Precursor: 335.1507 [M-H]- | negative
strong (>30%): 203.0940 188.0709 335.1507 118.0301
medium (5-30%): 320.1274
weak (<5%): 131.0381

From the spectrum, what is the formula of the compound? C19H20N4O2
What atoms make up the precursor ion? C19H19N4O2-
Total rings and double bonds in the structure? 12
Annotated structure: COc1ccc(-c2nc(CNC(=O)Cc3ccc(C)cc3)n[nH]2)cc1
Chemical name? N-{[5-(4-methoxyphenyl)-1H-1,2,4-triazol-3-yl]methyl}-2-(4-methylphenyl)acetamide
MS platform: Bruker timsTOF Pro 2
Which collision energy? stepped 20/40/60 eV
CCS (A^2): 203.3
